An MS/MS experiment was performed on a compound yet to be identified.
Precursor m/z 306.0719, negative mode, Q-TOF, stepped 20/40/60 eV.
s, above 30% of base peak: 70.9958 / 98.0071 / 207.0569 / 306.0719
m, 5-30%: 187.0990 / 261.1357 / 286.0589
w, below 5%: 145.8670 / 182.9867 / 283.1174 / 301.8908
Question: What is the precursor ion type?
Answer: [M-H]-
Question: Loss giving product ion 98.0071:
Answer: C10H9FN2O2
Question: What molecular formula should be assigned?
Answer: C14H14FN3O2S
Question: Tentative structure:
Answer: c1(C(=O)NCCNC(=O)c2ccccc2F)scnc1C
